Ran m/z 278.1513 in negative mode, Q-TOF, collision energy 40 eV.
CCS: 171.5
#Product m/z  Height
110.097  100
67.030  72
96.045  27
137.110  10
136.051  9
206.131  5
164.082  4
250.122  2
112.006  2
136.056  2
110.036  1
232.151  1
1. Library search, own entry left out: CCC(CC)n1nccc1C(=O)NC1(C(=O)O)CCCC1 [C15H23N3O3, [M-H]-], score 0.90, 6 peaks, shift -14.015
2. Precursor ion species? [M-H]-
3. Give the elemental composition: C14H21N3O3
4. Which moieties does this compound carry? carboxylic acid; amide; pyrazole
5. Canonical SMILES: CCC(CC)n1nccc1C(=O)NC1(C(=O)O)CCC1
